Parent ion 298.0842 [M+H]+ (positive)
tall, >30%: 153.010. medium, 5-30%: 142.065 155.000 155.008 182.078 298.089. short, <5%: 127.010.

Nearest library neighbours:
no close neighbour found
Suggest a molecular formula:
C14H16ClNO4
Can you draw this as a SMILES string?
COC1(C(=O)O)CCN(C(=O)c2cccc(Cl)c2C)C1
Proposed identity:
1-(3-chloro-2-methylbenzoyl)-3-methoxypyrrolidine-3-carboxylic acid
Instrument:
Bruker timsTOF Pro 2
Collision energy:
20 eV
Collision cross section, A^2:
164.9
